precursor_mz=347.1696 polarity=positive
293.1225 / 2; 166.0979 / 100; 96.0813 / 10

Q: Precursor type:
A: [M+H]+
Q: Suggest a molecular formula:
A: C15H21F3N4O2
Q: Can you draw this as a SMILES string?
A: O=C(Cn1nc2n(c1=O)CCCCC2)N(CC(F)(F)F)C1CCC1
Q: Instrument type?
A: Bruker timsTOF Pro 2
Q: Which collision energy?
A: 40 eV
Q: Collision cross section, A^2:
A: 174.6
